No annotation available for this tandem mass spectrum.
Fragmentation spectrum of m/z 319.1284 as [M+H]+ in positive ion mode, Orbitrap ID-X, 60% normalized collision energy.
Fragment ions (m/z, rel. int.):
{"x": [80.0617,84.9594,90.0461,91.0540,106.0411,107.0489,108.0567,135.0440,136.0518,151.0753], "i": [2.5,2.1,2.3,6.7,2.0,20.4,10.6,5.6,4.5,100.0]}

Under [M+H]+, neutral M equals 319.1284 - 1.0073 = 318.1211 Da.
Candidates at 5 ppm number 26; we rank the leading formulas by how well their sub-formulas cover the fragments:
C11H19ClN6O3 +1.3 ppm, 99%
C16H18N2O5 -1.4 ppm, 99%
C10H19N6O4P +1.8 ppm, 99%
Tie-break: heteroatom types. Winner C16H18N2O5 (-1.4 ppm, RDBE 9); runner-up C11H19ClN6O3 needs more element kinds.
Assign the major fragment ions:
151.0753 C9H11O2+, loss of C7H8N2O3
136.0518 C8H8O2+, loss of C8H11N2O3
135.0440 C8H7O2+, loss of C8H12N2O3
108.0567 C7H8O+, loss of C9H11N2O4
107.0489 C7H7O+, loss of C9H12N2O4; hydroxybenzyl
91.0540 C7H7+, loss of C9H12N2O5; benzyl/tropylium
Putative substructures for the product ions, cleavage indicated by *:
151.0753 *Cc1ccc(OC)c(OC)c1
136.0518 *c1ccc(OC)c(OC)c1
135.0440 *c1ccc(OC)c(OC)c1
Annotation: COc1ccc(CNC(=O)c2cc(=O)c(OC)c[nH]2)cc1OC, C16H18N2O5
